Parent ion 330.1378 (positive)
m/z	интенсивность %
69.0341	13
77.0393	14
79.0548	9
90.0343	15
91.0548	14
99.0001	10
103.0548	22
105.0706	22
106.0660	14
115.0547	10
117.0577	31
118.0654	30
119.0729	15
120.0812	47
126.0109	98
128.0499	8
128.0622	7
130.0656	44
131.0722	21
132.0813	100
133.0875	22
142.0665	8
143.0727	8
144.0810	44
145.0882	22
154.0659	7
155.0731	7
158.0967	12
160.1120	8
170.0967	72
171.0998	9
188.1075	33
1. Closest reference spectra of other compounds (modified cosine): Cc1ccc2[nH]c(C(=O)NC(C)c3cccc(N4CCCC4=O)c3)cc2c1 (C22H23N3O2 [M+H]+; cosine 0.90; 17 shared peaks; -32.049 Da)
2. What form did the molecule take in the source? [M+H]+
3. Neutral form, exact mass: 329.1295
4. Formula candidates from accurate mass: C18H20ClN3O (+3.1 ppm), C13H25F2NO2S2 (+3.2 ppm), C21H16FN3 (-7.0 ppm), C11H17ClFN9 (+7.8 ppm), C12H19N5O6 (-9.1 ppm); 43 CHNOPSFCl formulas within 10 ppm
5. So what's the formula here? C18H20ClN3O
6. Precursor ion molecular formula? C18H21ClN3O+
7. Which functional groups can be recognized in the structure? lactam, secondary amine, benzene ring, pyridine, aryl chloride
8. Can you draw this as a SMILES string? CC(NCc1ccc(Cl)cn1)c1cccc(N2CCCC2=O)c1
9. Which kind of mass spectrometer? Bruker timsTOF Pro 2
10. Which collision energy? 60 eV
11. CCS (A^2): 175.2
